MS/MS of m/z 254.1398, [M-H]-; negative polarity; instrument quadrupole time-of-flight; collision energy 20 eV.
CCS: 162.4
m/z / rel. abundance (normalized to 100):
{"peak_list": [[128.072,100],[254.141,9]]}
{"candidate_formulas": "C13H21NO4 (+0.1 ppm), C10H22FNO5 (-4.4 ppm), C14H22FNS (+5.4 ppm), C11H20F3NO2 (+9.7 ppm); 9 CHNOPSFCl formulas within 10 ppm", "formula": "C13H21NO4", "groups": "carboxylic acid, amide, methoxy, piperidine", "smiles": "COC1(CC(=O)N2CCCCC2C(=O)O)CCC1"}
